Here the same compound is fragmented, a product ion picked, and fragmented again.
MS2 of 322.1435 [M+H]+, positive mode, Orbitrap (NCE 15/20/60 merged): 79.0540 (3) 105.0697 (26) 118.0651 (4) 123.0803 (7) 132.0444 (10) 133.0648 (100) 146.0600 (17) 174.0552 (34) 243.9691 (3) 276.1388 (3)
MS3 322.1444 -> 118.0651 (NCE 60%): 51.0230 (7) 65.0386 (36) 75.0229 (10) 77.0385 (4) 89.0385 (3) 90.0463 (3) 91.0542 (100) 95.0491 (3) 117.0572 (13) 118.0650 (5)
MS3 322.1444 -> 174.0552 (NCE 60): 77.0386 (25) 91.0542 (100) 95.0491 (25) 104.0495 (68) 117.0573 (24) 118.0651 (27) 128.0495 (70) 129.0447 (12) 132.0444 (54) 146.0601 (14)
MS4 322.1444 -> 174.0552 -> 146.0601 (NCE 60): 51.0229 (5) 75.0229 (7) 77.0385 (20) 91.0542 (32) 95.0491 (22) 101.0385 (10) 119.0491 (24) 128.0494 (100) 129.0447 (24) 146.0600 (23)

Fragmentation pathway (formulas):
C20H20NO3+ -(C12H12O3)-> C8H8N+
C20H20NO3+ -(C10H12O)-> C10H8NO2+ -(CO)-> C9H8NO+
Q: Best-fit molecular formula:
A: C20H19NO3
Q: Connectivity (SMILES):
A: Cc1ccc(C(=O)CC(C(=O)O)c2c[nH]c3ccccc23)c(C)c1
Q: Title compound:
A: Auxinole
